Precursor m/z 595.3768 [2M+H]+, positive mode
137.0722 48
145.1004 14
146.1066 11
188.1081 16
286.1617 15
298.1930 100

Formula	C18H23N3O
Precursor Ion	C36H47N6O2+
Fragments	298.1930 C18H24N3O+, 188.1081 C12H14NO+, 145.1004 C11H13+, 137.0722 C7H9N2O+
Groups	amide, benzene ring, pyrazole
Smiles	CCC1c2ccccc2CCN1C(=O)c1c(C)nn(C)c1C
Instrument	Bruker timsTOF Pro 2
Collision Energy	60 eV
Ccs	235.9
